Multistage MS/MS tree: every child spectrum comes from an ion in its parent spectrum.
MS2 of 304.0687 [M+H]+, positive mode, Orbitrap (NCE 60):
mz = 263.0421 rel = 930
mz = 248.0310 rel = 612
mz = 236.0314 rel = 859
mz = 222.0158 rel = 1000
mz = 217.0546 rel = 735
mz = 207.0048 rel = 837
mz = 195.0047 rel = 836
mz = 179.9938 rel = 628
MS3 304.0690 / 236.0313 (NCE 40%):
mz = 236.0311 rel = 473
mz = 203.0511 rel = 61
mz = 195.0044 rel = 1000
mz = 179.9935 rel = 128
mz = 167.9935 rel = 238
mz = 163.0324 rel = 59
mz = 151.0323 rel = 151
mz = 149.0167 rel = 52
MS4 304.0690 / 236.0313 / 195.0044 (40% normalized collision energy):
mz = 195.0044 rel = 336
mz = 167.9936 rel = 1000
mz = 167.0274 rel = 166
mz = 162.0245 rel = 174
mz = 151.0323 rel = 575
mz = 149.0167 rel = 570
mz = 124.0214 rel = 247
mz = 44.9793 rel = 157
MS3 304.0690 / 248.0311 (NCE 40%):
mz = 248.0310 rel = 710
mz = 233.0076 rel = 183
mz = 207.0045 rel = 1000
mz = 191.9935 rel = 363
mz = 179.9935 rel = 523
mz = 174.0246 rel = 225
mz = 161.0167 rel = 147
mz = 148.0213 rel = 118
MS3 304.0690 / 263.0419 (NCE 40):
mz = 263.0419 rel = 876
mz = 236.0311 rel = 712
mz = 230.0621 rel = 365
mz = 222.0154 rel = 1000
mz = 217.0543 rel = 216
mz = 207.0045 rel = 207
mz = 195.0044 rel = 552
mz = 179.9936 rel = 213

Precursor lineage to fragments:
C13H14N5S2+, minus C2H4N2 gives C11H10N3S2+
C13H14N5S2+, minus C2H3N gives C11H11N4S2+
- Best-fit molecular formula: C13H13N5S2
- Can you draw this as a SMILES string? CNc1nc(-c2cccc(-c3csc(NC)n3)n2)cs1
